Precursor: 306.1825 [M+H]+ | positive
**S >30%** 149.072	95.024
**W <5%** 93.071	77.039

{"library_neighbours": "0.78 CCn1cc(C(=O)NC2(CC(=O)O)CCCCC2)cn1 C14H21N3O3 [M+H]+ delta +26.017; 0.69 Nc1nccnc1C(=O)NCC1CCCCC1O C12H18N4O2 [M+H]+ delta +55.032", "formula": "C16H23N3O3", "fragments": "149.072 C8H9N2O+, 95.024 C4H3N2O+", "smiles": "O=C(NC1CC(O)C12CCOCC2)c1cnn(CC2CC2)c1", "name": "1-(cyclopropylmethyl)-N-[(1R,3R)-3-hydroxy-7-oxaspiro[3.5]nonan-1-yl]-1H-pyrazole-4-carboxamide", "instrument": "Bruker timsTOF Pro 2", "collision_energy": "40 eV"}
